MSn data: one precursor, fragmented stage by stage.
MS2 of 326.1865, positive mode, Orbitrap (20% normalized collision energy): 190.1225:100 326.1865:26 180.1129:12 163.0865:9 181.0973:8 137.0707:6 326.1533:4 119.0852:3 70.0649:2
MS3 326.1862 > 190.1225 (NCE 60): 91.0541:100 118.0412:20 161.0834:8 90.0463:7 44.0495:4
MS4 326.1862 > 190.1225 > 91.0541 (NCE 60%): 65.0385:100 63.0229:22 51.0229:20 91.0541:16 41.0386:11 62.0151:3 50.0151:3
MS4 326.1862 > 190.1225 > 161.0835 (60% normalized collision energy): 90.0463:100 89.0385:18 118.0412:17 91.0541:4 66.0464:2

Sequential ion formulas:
C19H24N3O2+ -(C7H8N2O)-> C12H16NO+ -(C5H9NO)-> C7H7+
C19H24N3O2+ -(C7H8N2O)-> C12H16NO+ -(C2H5)-> C10H11NO+
1. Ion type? [M+H]+
2. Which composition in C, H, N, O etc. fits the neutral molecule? C19H23N3O2
3. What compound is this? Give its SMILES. CCC(C(=O)NCCn1cnc(C2CC2)cc1=O)c1ccccc1
4. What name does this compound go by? N-[2-(4-cyclopropyl-6-oxo-1,6-dihydropyrimidin-1-yl)ethyl]-2-phenylbutanamide
